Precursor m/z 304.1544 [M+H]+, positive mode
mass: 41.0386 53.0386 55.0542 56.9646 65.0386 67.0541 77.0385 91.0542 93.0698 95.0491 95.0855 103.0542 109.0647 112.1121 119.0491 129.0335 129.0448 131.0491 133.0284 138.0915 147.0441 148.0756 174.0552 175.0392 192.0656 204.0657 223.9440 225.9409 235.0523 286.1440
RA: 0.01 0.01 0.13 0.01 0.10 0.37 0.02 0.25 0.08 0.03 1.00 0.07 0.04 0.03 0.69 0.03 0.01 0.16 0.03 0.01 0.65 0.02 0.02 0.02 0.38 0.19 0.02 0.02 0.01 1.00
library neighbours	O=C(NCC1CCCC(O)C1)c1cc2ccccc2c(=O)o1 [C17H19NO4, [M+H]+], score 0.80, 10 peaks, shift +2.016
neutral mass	303.1471
formula	C17H21NO4
fragments	286.1440 C17H20NO3+, 119.0491 C8H7O+, 95.0855 C7H11+
neutral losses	H2O (water) to 286.1440
diagnostic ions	91.0542 = benzyl/tropylium
groups	lactone, amide, alcohol, benzene ring
smiles	O=C1OC(C(=O)NCC2(O)CCCCC2)Cc2ccccc21
instrument	Orbitrap ID-X, MSn scans merged into one pseudo-MS2
collision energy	stepped or merged NCE 15/20/40/60
